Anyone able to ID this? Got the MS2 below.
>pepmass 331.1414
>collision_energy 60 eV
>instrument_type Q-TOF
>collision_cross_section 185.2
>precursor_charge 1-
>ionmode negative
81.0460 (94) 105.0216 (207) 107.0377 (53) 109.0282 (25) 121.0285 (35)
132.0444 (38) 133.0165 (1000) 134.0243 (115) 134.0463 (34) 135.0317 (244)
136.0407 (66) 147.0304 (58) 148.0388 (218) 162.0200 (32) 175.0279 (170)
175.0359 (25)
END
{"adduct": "[M-H]-", "neutral_mass": "332.1485", "precursor_ion": "C16H19N4O4-", "fragments": "148.0388 C8H6NO2-, 134.0243 C7H4NO2-, 81.0460 C4H5N2-", "formula": "C16H20N4O4", "rdbe": "9", "groups": "amide; methoxy; benzene ring; pyrazole", "smiles": "COc1cc(CNC(=O)Cn2cc(C)cn2)ccc1OCC(N)=O"}
